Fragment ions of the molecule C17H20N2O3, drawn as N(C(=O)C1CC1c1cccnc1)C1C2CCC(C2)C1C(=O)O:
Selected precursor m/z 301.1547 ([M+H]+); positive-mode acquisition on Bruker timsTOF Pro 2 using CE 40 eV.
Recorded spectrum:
    67.0544, int 0.027
    72.0444, int 0.110
    91.0542, int 0.159
    93.0337, int 0.115
    93.0699, int 0.042
    110.0962, int 0.029
    117.0575, int 0.098
    118.0654, int 1.000
    120.0791, int 0.030
    121.0647, int 0.232
    128.0491, int 0.029
    138.0921, int 0.112
    139.0762, int 0.042
    145.0762, int 0.027
    146.0607, int 0.993
    156.1022, int 0.037
    163.0870, int 0.099
    164.0711, int 0.221
    283.1447, int 0.025
Ion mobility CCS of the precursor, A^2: 175.0
